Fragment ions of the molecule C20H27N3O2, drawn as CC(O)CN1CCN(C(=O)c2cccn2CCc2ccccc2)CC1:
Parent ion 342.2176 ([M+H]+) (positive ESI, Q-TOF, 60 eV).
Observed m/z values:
strong (>30%): 105.0701 103.0544
medium (5-30%): 168.0814 131.0494 180.0812 79.0542 77.0386 80.0496 170.0969 153.0699 155.0730 154.0677 152.0627 128.0498 128.0623
weak (<5%): 167.0733
CCS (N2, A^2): 179.4
